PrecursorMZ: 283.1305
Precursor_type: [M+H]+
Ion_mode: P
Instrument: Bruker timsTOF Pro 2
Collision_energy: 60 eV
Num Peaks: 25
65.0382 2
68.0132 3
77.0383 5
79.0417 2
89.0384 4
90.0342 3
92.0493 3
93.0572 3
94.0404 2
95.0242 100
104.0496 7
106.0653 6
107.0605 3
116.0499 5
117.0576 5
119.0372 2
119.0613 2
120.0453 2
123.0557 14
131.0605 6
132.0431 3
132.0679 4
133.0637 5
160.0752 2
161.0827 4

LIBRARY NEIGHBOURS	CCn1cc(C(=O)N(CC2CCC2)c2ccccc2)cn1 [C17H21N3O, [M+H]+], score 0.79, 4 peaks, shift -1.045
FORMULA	C14H14N6O
SMILES	CCn1cc(C(=O)Nc2ccc(-n3ccnn3)cc2)cn1
